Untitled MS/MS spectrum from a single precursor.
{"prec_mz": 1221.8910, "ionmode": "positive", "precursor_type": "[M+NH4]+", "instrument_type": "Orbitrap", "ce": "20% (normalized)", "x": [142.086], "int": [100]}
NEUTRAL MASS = 1203.8570
FORMULA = C62H113N11O12
RDBE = 12
NAME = Dihydrocyclosporin A
SMILES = C(C)(C)CC1C(=O)NC(C)C(=O)NC(C)C(=O)N(C)C(CC(C)C)C(=O)N(C)C(CC(C)C)C(=O)N(C)C(C(C)C)C(=O)N(C)C(C(O)C(C)CCCC)C(=O)NC(CC)C(=O)N(C)CC(=O)N(C)C(CC(C)C)C(=O)NC(C(C)C)C(=O)N1C
